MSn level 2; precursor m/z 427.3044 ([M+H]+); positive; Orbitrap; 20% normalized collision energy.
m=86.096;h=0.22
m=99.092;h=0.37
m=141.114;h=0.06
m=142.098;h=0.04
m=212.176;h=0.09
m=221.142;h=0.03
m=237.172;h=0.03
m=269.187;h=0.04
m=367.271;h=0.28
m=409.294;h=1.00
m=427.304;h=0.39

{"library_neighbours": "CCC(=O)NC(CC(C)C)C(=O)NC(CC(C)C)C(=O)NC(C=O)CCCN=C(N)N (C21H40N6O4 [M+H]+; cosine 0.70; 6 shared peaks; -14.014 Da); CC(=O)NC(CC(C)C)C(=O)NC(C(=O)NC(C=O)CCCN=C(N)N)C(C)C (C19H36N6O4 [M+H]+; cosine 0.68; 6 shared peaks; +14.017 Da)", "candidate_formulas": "C20H38N6O4 (+3.9 ppm), C25H46OS2 (-4.4 ppm), C18H40F2N6OS (+4.4 ppm); 21 CHNOPSFCl formulas within 5 ppm", "formula": "C20H38N6O4", "fragments": "409.294 C20H37N6O3+; 367.271 C19H35N4O3+; 269.187 C14H25N2O3+; 212.176 C11H22N3O+; 142.098 C6H12N3O+; 141.114 C6H13N4+; 99.092 C5H11N2+; 86.096 C5H12N+", "neutral_losses": "H2O (water) to 409.294", "class": "Organic acids and derivatives > Carboxylic acids and derivatives > Amino acids, peptides, and analogues", "np_class": "Amino acids and Peptides > Small peptides > Tripeptides", "name": "Leupeptin", "smiles": "CC(=O)NC(CC(C)C)C(=O)NC(CC(C)C)C(=O)NC(C=O)CCCN=C(N)N", "reported_from": "Streptomyces exfoliatus, Streptomyces roseus and others"}
